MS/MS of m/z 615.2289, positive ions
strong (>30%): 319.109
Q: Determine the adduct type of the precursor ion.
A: [2M+Na]+
Q: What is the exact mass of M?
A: 296.1195
Q: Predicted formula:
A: C14H20N2O3S
Q: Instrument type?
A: Bruker timsTOF Pro 2
Q: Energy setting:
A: 40 eV
Q: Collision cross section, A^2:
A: 236.6
